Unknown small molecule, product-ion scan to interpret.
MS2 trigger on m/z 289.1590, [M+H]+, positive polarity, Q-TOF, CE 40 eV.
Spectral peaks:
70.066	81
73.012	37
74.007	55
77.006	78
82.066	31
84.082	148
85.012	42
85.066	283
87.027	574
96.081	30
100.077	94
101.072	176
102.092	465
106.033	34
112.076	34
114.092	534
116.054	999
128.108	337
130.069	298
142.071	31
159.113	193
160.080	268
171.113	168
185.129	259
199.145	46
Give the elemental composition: C13H24N2O3S. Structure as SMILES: CC1CCS(=O)CCN1CC(=O)NCC1CCCO1.
